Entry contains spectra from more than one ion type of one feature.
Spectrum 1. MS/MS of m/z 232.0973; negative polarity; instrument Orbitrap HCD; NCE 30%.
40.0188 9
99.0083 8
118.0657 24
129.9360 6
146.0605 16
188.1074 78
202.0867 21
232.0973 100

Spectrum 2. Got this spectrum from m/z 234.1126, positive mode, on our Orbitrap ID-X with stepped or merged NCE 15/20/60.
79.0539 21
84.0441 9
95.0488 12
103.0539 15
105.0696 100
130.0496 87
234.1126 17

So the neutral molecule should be 233.1046 from 232.0973 as [M-H]-; 233.1053 from 234.1126 as [M+H]+.
Question: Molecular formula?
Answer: C13H15NO3
Question: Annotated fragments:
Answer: from the [M+H]+ precursor, 130.0496 C5H8NO3+, 105.0696 C8H9+, 103.0539 C8H7+, 95.0488 C6H7O+, 79.0539 C6H7+
Question: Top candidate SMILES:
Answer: CC(c1ccccc1)N1CC(C(=O)O)CC1=O
